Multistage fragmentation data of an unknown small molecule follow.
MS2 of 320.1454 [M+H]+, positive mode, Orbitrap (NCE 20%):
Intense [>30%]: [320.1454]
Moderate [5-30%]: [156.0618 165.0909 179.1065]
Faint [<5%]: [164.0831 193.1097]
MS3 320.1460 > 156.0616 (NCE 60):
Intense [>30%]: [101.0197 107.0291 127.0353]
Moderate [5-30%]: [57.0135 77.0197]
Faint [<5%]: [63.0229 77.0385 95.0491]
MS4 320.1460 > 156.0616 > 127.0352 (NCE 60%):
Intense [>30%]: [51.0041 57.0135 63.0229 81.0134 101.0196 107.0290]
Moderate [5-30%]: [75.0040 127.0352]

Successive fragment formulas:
C18H20F2NO2+ -(C10H12O2)-> C8H8F2N+ -(CH3N)-> C7H5F2+
Molecular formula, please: C18H19F2NO2. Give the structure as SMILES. COc1cc2c(cc1OC)CN(Cc1cc(F)cc(F)c1)CC2. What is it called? 2-[(3,5-difluorophenyl)methyl]-6,7-dimethoxy-1,2,3,4-tetrahydroisoquinoline.
